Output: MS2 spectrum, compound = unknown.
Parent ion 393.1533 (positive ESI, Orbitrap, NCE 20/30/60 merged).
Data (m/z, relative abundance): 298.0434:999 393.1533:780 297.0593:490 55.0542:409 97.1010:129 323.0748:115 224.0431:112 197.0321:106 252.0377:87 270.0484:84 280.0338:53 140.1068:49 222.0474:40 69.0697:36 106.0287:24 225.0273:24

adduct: [M+H]+
formula: C19H19F3N4O2
smiles: CC1CCCC(C)N1C(=O)c1cc2nc(-c3ccco3)cc(C(F)(F)F)n2n1
name: (2,6-dimethylpiperidin-1-yl)[5-(furan-2-yl)-7-(trifluoromethyl)pyrazolo[1,5-a]pyrimidin-2-yl]methanone
